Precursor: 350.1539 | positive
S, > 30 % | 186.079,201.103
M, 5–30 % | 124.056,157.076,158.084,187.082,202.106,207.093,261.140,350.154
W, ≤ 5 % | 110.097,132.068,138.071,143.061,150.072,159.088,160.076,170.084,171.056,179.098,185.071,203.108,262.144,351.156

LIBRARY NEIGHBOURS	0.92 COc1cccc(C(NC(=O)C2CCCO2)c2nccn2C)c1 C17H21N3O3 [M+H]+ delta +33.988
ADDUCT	[M+H]+
FORMULA	C17H23N3O3S
PRECURSOR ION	C17H24N3O3S+
SMILES	c1cnc(C(NS(=O)(=O)CCCC=C)c2cccc(OC)c2)n1C
INSTRUMENT	Bruker timsTOF Pro 2
COLLISION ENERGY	stepped 20/40/60 eV
CCS	183.7
